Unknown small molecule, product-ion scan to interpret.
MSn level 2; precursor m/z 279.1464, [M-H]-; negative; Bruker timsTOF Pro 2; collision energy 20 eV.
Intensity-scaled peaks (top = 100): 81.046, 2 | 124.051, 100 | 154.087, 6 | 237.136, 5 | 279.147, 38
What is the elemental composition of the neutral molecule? C13H20N4O3
Assigned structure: C(C)(C)CC(NC(C)=O)C(=O)Nc1cc(C)[nH]c(=O)n1
